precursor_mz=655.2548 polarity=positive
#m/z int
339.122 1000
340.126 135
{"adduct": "[2M+Na]+", "formula": "C19H16N4O", "precursor_ion": "C38H32N8NaO2+", "fragments": "339.122 C19H16N4NaO+", "instrument": "Bruker timsTOF Pro 2", "collision_energy": "20/40/60 eV combined", "ccs": "255.4"}
